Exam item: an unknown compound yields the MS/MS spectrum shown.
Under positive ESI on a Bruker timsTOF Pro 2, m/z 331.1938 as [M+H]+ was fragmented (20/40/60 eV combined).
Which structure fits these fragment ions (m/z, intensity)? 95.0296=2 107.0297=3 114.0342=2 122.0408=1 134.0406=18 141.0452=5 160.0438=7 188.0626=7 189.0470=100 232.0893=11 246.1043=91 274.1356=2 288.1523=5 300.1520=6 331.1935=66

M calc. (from [M+H]+): 331.1938 - 1.0073 = 330.1865 Da
Formula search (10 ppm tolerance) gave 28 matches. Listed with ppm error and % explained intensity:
C20H27ClN2 +0.7 ppm, 50%
C10H25ClF2N8 +2.0 ppm, 47%
C18H23FN4O +2.8 ppm, 99%
Checked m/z 160.0438 again - fits C9H5FN2+ under C18H23FN4O, nothing fits under C20H27ClN2.
Final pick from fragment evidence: C18H23FN4O, at +2.8 ppm, RDBE 9.
Fragments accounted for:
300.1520 C17H19FN3O+, loss of methylamine (CH5N)
246.1043 C13H13FN3O+, loss of C5H11N
232.0893 C12H11FN3O+, loss of C6H13N
189.0470 C10H6FN2O+, loss of C8H18N2
188.0626 C10H7FN3+, loss of C8H17NO
160.0438 C9H5FN2+, loss of C9H19N2O
141.0452 C9H5N2+, loss of C9H19FN2O
Which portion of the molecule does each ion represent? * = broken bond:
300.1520 *CCN(CC(*)C(C)C)C(=O)c1ccn(-c2ccccc2F)n1
246.1043 *CCN(C*)C(=O)c1ccn(-c2ccccc2F)n1
189.0470 *C(=O)c1ccn(-c2ccccc2F)n1
160.0438 *c1ccn(-c2ccccc2F)n1
ID: CC(C)C1CN(C(=O)c2ccn(-c3ccccc3F)n2)CCN1C  FORMULA: C18H23FN4O
